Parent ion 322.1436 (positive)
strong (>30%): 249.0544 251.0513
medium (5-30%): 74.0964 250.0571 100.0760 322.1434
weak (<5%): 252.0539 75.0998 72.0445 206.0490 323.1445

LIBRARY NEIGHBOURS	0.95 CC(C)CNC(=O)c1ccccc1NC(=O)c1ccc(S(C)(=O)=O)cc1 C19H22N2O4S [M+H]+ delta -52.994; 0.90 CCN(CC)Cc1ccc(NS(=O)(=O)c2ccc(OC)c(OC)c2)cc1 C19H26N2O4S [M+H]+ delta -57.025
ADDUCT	[M+H]+
FORMULA	C15H20ClN5O
NEUTRAL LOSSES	C4H11N (diethylamine) to 249.0544
RDBE	8
SMILES	CCN(CC)C(=O)NCCc1nc(-c2ccc(Cl)cc2)n[nH]1
INSTRUMENT	Bruker timsTOF Pro 2
COLLISION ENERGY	20 eV
CCS	176.9
